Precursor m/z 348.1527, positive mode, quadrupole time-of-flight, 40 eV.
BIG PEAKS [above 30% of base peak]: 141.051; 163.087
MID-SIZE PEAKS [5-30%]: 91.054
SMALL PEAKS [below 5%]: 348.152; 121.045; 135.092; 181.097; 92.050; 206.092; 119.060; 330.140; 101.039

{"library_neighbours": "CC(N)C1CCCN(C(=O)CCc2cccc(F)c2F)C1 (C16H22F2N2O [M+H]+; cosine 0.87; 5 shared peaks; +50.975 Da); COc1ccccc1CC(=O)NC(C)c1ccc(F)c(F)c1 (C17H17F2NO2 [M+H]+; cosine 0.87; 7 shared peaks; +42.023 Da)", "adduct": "[M+H]+", "neutral_mass": "347.1445", "candidate_formulas": "C18H19F2N3O2 (+2.6 ppm), C23H22ClN (+3.9 ppm), C13H20ClF2N7 (+5.0 ppm), C20H26ClNS (-5.8 ppm), C13H28ClFNO4P (+7.4 ppm); 60 CHNOPSFCl formulas within 10 ppm", "formula": "C18H19F2N3O2", "fragments": "163.087 C9H11N2O+, 141.051 C8H7F2+, 91.054 C7H7+", "diagnostic_ions": "91.054 = benzyl/tropylium", "smiles": "C1CN(c2ccnc(C(=O)NCc3ccc(C(F)F)cc3)c2)CCO1", "name": "N-{[4-(difluoromethyl)phenyl]methyl}-4-(morpholin-4-yl)pyridine-2-carboxamide"}
